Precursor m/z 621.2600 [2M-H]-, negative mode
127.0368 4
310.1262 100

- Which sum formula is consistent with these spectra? C16H19F2NO3
- Label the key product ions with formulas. 310.1262 C16H18F2NO3-; 127.0368 C7H5F2-
- Assigned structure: c1(C(=O)N2CCCC(CCC(=O)O)C2)ccc(C)c(F)c1F
- Which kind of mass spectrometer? Bruker timsTOF Pro 2
- Collision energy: 40 eV
- Collision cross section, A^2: 235.9
